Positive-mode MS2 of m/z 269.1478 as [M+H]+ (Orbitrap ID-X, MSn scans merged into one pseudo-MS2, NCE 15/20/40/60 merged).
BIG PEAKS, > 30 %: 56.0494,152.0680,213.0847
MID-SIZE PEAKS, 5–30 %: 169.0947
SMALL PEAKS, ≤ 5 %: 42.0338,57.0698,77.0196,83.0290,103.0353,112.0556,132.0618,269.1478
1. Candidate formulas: C11H19F3N2O2 (+2.5 ppm), C7H21N6O3P (-2.8 ppm), C9H16N8O2 (+3.4 ppm); 8 CHNOPSFCl formulas within 5 ppm
2. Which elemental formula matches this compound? C11H19F3N2O2
3. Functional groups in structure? secondary amine, carbamate, piperidine, trifluoromethyl
4. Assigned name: cis-3-(Boc-amino)-5-(trifluormethyl)piperidine
5. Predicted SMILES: CC(C)(C)OC(=O)NC1CNCC(C(F)(F)F)C1
